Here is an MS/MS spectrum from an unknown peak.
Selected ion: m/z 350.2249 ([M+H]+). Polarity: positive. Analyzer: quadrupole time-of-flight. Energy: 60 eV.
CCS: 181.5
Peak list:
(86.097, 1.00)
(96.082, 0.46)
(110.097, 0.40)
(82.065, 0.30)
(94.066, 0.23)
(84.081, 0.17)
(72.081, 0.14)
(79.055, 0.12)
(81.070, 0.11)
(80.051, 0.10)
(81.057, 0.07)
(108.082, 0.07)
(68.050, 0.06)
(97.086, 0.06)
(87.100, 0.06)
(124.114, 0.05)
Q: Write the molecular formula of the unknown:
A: C19H28FN3O2
Q: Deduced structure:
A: CCN1CCC2CCC(C1)N2CC(=O)NCCOc1cccc(F)c1
